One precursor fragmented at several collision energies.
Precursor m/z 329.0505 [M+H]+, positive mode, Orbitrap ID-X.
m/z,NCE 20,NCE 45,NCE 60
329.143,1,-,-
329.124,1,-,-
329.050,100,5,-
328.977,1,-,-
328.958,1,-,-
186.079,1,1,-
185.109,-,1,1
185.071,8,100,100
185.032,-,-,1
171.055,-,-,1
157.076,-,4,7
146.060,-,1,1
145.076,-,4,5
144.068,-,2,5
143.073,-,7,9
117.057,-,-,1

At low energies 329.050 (C17H14ClN2OS+) dominates the spectrum; 185.071 (C11H9N2O+) does so at high energies.
fragments: 185.071 C11H9N2O+
formula: C17H13ClN2OS
name: 2-[(4-chlorophenyl)sulfanyl]-N-(5-quinolinyl)acetamide
smiles: O=C(CSc1ccc(Cl)cc1)Nc1cccc2ncccc12
